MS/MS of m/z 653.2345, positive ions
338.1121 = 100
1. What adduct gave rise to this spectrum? [2M+Na]+
2. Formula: C16H17N3O4
3. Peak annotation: 338.1121 C16H17N3NaO4+
4. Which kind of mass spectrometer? Bruker timsTOF Pro 2
5. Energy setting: 40 eV
6. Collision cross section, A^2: 251.3
